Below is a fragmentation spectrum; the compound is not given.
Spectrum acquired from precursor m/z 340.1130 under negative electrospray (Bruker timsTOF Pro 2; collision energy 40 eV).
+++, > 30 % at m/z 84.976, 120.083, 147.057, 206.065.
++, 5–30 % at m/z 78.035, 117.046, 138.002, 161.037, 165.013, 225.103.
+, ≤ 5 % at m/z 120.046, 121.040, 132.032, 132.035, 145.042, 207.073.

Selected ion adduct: [M-H]-. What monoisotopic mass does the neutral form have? 341.1198. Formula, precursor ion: C18H18N3O2S-. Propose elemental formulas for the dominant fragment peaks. 206.065 C11H12NOS-, 165.013 C7H5N2OS-, 161.037 C8H5N2O2-, 147.057 C8H7N2O-, 120.083 C8H10N-, 117.046 C7H5N2-, 84.976 C3HOS-, 78.035 C5H4N-. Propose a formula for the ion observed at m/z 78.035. C5H4N-. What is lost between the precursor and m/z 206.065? C7H6N2O. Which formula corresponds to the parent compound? C18H19N3O2S. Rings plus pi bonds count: 11. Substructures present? amide; thioether; benzene ring; pyridine. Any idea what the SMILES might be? Cc1ccc(NC(=O)C2CSCN2C(=O)c2cccnc2)c(C)c1.
